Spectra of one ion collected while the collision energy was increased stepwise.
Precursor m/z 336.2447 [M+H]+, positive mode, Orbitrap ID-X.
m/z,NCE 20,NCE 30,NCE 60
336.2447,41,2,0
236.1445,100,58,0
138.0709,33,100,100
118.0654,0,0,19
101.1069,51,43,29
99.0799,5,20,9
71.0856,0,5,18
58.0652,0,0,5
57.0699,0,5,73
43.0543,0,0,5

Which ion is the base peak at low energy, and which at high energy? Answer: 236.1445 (C14H19FNO+) and 138.0709 (C8H9FN+), respectively.
Fragment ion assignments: 236.1445 C14H19FNO+, 138.0709 C8H9FN+, 118.0654 C8H8N+, 101.1069 C5H13N2+, 99.0799 C6H11O+, 71.0856 C5H11+, 57.0699 C4H9+. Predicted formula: C19H30FN3O. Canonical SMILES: CN1CCN(C(CNC(=O)CC(C)(C)C)c2ccc(F)cc2)CC1.
